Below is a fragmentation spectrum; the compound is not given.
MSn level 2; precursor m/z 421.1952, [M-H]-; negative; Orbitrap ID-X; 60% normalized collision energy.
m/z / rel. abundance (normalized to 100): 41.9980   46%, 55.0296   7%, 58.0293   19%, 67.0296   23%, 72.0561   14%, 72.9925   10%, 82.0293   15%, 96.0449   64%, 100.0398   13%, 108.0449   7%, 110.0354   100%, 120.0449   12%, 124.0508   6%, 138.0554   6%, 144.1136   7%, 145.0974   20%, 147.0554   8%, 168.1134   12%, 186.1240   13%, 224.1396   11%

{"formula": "C17H26N8O5", "name": "Blasticidin S", "smiles": "C(=N)(N)N(C)CCC(N)CC(=O)NC1C=CC(n2ccc(N)nc2=O)OC1C(=O)O"}
